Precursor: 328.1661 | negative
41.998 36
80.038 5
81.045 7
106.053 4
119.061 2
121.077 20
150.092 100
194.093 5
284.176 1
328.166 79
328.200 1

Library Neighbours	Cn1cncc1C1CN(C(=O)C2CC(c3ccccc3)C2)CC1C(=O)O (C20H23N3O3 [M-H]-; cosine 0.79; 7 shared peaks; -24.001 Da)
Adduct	[M-H]-
Formula	C18H23N3O3
Smiles	Cn1cncc1C1CN(C(=O)C2CC3C=CC2CC3)CC1C(=O)O
Instrument	Orbitrap ID-X, MSn scans merged into one pseudo-MS2
Collision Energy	stepped or merged NCE 20/40/45/60
